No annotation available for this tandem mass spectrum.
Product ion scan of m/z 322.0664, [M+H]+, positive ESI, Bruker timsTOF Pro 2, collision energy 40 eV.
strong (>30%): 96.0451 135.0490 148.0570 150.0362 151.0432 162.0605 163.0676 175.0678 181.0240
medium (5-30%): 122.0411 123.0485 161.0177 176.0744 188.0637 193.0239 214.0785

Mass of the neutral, [M+H]+ basis: 322.0664 - 1.0073 = 321.0591 Da
Accurate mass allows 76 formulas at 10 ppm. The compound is C14H12FN3O3S (+2.4 ppm, 10 rings plus double bonds).
How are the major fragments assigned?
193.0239 C9H6FN2S+, loss of C5H7NO3
181.0240 C8H6FN2S+, loss of C6H7NO3
163.0676 C9H8FN2+, loss of C5H5NO3S
Fragment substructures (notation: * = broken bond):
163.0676 *c1nccn1-c1cccc(F)c1
Our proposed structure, Cc1cc(CS(=O)(=O)c2nccn2-c2cccc(F)c2)no1, matches the formula C14H12FN3O3S.
